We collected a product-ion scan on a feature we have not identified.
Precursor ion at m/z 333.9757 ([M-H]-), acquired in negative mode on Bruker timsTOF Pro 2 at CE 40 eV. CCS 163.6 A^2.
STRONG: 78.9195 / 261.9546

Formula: C11H14BrNO4S
Smiles: Cc1cc(Br)cc(S(=O)(=O)N(C)CCC(=O)O)c1
Name: 3-(N-methyl-3-bromo-5-methylbenzenesulfonamido)propanoic acid
